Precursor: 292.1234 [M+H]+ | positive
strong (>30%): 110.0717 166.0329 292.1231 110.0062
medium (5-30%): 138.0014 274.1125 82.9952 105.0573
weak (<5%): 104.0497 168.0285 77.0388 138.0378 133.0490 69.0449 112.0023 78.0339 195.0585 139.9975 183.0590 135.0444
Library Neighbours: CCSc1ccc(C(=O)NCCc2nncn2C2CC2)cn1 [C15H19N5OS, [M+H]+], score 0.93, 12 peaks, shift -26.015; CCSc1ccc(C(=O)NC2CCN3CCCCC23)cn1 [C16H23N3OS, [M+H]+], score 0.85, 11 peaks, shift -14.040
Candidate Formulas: C8H20F2N3O4P (+0.6 ppm), C10H18FN5O2S (-1.4 ppm), C8H12F3N9 (-2.2 ppm), C13H17N5OS (+2.6 ppm); 26 CHNOPSFCl formulas within 10 ppm
Formula: C13H17N5OS
Fragments: 166.0329 C8H8NOS+; 110.0717 C5H8N3+; 110.0062 C5H4NS+
Smiles: CCSc1ccc(C(=O)NCCc2nncn2C)cn1
Name: 6-(ethylsulfanyl)-N-[2-(4-methyl-4H-1,2,4-triazol-3-yl)ethyl]pyridine-3-carboxamide
Instrument: Bruker timsTOF Pro 2
Collision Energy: 20/40/60 eV combined
Ccs: 173.9
